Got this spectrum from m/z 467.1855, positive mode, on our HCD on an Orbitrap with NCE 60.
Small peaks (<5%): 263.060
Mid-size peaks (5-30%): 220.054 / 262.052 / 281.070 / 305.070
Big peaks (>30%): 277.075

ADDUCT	[M+H]+
FORMULA	C23H26N6O3S
FRAGMENTS	305.070 C13H13N4O3S+; 277.075 C12H13N4O2S+
SMILES	n1(C)c(=O)n(C)c(=O)c2c(SCC(=O)N3CCN(c4ccccc4)CC3)nc(C3CC3)nc21
